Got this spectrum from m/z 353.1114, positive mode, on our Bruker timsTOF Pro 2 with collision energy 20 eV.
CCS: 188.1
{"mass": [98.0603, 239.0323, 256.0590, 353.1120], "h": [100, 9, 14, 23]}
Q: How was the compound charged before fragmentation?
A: [M+H]+
Q: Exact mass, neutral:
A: 352.1035
Q: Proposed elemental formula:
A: C17H15F3N2O3
Q: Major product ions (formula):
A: 256.0590 C12H9F3NO2+; 239.0323 C12H6F3O2+; 98.0603 C5H8NO+
Q: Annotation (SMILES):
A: CN1CC(NC(=O)c2ccc(-c3cccc(C(F)(F)F)c3)o2)CC1=O
